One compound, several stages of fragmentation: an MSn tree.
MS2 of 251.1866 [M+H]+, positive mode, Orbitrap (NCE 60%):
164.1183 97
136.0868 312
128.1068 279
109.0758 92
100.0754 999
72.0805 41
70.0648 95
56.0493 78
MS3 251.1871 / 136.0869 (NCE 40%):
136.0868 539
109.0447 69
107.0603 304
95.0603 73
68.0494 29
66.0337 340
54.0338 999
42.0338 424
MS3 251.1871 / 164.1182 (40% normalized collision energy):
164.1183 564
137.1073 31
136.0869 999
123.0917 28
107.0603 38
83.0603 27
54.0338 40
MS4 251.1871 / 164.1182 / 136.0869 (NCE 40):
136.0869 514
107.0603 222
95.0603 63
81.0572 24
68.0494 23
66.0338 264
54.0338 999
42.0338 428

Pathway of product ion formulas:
C13H23N4O+, minus C6H13NO gives C7H10N3+
C13H23N4O+, minus C4H9NO gives C9H14N3+, minus C2H4 gives C7H10N3+
Chemical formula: C13H22N4O
SMILES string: C1CN(CCCNc2cc(C)nc(C)n2)CCO1
